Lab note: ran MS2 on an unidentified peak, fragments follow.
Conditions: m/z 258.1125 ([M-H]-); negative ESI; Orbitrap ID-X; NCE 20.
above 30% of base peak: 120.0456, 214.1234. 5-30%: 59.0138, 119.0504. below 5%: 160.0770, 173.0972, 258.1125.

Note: [M-H]- assumed; M = 258.1125 + 1.0073 = 259.1198 Da.
7 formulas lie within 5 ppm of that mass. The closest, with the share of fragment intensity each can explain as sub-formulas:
C9H18N5O2P -0.1 ppm, 100%
C10H18ClN5O -0.8 ppm, 34%
C8H14FN7O2 +1.8 ppm, 42%
C15H17NO3 -4.1 ppm, 100%
C6H19FN5O3P -4.5 ppm, 42%
Coverage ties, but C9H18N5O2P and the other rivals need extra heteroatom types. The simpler C15H17NO3 is right (-4.1 ppm; RDBE 8).
The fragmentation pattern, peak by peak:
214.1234 C14H16NO-, loss of carbon dioxide (CO2)
160.0770 C10H10NO-, loss of C5H6O2
120.0456 C7H6NO-, loss of C8H10O2
119.0504 C8H7O-, loss of C7H9NO2
59.0138 C2H3O2-, loss of C13H13NO; acetate or sugar cross-ring ion
With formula C15H17NO3, the structure that explains the spectrum is CC=CC=CC(CC(=O)O)Nc1ccc(C=O)cc1.
Note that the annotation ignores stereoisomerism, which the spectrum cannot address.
